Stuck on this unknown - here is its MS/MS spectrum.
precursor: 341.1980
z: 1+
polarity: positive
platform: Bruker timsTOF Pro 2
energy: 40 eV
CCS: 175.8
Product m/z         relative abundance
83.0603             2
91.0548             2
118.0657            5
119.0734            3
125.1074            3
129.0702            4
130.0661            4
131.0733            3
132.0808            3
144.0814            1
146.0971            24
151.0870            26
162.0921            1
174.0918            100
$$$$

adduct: [M+H]+
neutral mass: 340.1899
precursor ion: C19H25N4O2+
fragments: 174.0918 C11H12NO+, 151.0870 C8H11N2O+, 146.0971 C10H12N+
diagnostic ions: 91.0548 = benzyl/tropylium
formula: C19H24N4O2
rdbe: 10
groups: amide; lactam; benzene ring; pyrazole
smiles: CC(C)c1cc(C(=O)NCc2cccc(N3CCCC3=O)c2)n(C)n1
